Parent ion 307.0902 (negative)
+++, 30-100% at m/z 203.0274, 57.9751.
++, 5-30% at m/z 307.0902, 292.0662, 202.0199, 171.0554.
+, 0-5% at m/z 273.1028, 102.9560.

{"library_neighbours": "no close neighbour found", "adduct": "[M-H]-", "neutral_mass": "308.0983", "formula": "C18H16N2OS", "fragments": "292.0662 C17H12N2OS-; 203.0274 C10H7N2OS-; 202.0199 C10H6N2OS-; 171.0554 C10H7N2O-", "smiles": "CC(Sc1nc(=O)cc(-c2ccccc2)[nH]1)c1ccccc1", "instrument": "Orbitrap ID-X", "collision_energy": "30% (normalized)"}
